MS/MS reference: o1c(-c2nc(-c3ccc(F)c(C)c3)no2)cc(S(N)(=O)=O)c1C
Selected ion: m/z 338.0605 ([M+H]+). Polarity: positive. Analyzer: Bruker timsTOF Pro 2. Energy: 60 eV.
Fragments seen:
strong (>30%): 123.0079 170.9751
medium (5-30%): 68.9976 79.0183 [C5H3O+] 128.9642 [C4HO3S+] 188.0018
weak (<5%): 84.9749 107.0128 141.9723
Collision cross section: 179.7
